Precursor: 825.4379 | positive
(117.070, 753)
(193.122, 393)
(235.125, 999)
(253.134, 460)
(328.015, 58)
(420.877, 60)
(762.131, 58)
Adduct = [2M+H]+
Formula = C24H29FN2O3
Smiles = O=C(NC1CCOC(c2ccccc2)C1)N1CCC(O)(Cc2ccc(F)cc2)CC1
Name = 4-[(4-fluorophenyl)methyl]-4-hydroxy-N-(2-phenyloxan-4-yl)piperidine-1-carboxamide
Instrument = Bruker timsTOF Pro 2
Collision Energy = 60 eV
Ccs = 276.9
